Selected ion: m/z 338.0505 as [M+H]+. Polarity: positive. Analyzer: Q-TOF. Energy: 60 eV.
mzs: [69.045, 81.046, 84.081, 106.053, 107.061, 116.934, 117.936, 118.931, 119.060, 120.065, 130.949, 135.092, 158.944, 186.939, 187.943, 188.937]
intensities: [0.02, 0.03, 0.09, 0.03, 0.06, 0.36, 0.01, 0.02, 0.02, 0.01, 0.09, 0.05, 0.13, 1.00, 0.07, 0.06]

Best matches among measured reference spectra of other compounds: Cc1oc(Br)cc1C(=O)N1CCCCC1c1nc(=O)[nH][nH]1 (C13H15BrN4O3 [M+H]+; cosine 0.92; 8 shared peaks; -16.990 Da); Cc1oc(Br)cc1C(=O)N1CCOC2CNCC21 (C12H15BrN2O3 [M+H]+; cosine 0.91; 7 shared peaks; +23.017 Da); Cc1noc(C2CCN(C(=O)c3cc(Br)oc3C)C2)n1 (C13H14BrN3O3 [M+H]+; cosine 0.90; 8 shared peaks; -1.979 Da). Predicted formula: C14H16BrN3O2. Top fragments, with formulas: 186.939 C6H4BrO2+; 158.944 C5H4BrO+; 135.092 C8H11N2+; 130.949 C4H4Br+; 116.934 C3H2Br+; 107.061 C6H7N2+; 84.081 C5H10N+; 81.046 C4H5N2+. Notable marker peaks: 84.081 = tetrahydropyridinium (piperidine type). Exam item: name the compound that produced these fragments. 1-(5-bromo-2-methylfuran-3-carbonyl)-2-(1H-imidazol-2-yl)piperidine. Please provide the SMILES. Cc1oc(Br)cc1C(=O)N1CCCCC1c1ncc[nH]1.
